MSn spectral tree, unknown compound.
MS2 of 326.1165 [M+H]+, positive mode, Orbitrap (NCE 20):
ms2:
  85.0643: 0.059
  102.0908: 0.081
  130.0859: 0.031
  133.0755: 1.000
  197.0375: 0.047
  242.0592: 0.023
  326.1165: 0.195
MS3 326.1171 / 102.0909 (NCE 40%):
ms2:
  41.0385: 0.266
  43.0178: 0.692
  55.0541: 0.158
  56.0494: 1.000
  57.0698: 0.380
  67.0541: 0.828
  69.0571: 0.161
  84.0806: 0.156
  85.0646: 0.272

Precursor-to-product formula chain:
C14H20N3O4S+, minus C9H8N2O3S gives C5H12NO+
formula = C14H19N3O4S
smiles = CN1c2ccccc2N(CC(=O)NCC2CCCO2)S1(=O)=O
